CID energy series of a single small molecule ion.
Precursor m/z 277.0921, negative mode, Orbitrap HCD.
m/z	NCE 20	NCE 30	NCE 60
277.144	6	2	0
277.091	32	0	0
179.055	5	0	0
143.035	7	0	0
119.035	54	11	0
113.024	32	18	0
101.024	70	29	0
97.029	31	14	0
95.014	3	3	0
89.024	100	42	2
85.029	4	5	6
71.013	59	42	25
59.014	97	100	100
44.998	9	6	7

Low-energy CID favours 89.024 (C3H5O3-), whereas high-energy CID favours 59.014 (C2H3O2-).
Adduct: [M-H]-
Formula: C11H18O8
Class: Saccharolipids
Smiles: C=C(CCOC1OC(CO)C(O)C(O)C1O)C(=O)O
Name: Securiterpenoside
